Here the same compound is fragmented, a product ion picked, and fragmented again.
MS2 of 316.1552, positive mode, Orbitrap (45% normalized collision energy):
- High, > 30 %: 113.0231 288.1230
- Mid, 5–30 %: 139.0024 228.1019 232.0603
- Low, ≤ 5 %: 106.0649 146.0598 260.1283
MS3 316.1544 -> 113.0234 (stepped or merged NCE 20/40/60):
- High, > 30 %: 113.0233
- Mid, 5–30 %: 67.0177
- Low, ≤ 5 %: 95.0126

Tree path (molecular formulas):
C18H22NO4+ -(C13H17NO)-> C5H5O3+
Fragmented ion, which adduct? [M+H]+
What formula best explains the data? C18H21NO4
What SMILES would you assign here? CCCCc1ccc(NC(=O)c2cc(=O)c(OCC)co2)cc1
